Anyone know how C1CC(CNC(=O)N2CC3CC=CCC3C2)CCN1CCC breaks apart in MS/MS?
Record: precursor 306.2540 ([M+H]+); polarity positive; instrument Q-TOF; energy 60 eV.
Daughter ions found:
77.038	47	C6H5+
79.054	100	C6H7+
81.070	15	C6H9+
91.054	62	C7H7+
93.070	26	C7H9+
96.081	12	C6H10N+
98.097	77	C6H12N+
105.070	26	C8H9+
107.086	20	C8H11+
140.144	40	C9H18N+
141.103	32	C7H13N2O+
183.150	62	C10H19N2O+
CCS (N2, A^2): 177.7
